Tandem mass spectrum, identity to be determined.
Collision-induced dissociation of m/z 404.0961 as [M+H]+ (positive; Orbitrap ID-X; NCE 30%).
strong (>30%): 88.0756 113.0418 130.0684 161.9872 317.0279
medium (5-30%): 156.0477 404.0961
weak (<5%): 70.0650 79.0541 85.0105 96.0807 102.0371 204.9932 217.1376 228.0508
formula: C17H23Cl2N3O2S
smiles: O=C(NCC1(N2CCOCC2)CCSCC1)Nc1ccc(Cl)c(Cl)c1
